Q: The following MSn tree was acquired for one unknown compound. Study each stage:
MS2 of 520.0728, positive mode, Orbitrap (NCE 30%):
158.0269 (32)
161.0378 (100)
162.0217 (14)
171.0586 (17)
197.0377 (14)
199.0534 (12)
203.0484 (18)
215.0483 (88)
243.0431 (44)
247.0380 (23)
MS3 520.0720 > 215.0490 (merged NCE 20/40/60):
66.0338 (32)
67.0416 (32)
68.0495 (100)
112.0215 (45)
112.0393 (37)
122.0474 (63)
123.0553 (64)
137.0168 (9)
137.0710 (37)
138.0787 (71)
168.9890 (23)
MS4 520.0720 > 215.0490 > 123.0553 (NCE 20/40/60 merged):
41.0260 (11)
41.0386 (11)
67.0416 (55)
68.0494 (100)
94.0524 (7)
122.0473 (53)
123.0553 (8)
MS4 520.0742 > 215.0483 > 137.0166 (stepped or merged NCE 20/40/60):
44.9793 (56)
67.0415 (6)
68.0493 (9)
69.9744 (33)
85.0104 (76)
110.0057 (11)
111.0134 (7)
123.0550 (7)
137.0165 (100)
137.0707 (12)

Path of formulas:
C16H22N7O7S3+ -(C8H11N5O4S2)-> C8H11N2O3S+ -(C2H6O3)-> C6H5N2S+
adduct: [M+H]+
formula: C16H21N7O7S3
smiles: COC1(NC(=O)CSCC(N)C(=O)O)C(=O)N2C(C(=O)O)=C(CSc3nnnn3C)CSC21
name: Cefminox
